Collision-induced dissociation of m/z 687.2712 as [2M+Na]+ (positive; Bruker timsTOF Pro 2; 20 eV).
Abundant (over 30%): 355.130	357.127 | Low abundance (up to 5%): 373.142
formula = C17H21ClN4O
